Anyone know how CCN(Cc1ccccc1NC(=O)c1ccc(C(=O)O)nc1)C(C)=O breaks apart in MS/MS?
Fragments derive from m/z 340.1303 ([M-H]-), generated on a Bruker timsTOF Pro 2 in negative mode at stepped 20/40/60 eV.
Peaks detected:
78.0353(9) C5H4N-;86.0615(12) C4H8NO-;149.0721(4);175.0871(2) C10H11N2O-;254.1311(60) C15H16N3O-;296.1411(100) C17H18N3O2-;340.1312(8) C18H18N3O4-
CCS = 183.8
